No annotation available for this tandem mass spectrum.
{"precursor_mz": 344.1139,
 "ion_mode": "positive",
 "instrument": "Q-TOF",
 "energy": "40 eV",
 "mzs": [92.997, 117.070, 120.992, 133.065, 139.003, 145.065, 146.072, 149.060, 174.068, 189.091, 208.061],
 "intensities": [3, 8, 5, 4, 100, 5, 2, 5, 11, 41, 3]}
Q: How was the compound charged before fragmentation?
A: [M+H]+
Q: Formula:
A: C18H17NO6
Q: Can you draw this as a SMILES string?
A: O=C(O)c1coc(C(=O)N2CCCC2c2ccc3c(c2)OCCO3)c1
